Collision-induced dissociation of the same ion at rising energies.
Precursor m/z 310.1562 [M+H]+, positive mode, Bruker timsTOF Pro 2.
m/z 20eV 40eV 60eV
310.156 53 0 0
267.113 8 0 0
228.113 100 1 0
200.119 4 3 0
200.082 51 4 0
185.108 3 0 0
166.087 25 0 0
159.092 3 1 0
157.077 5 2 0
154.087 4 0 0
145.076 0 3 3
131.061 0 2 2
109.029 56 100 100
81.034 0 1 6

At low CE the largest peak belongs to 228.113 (C13H14N3O+); by high CE, 109.029 (C6H5O2+) is largest.
Which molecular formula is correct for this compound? C18H19N3O2
2D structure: Cc1ccoc1C(=O)N1CCCN(c2ccccc2C#N)CC1
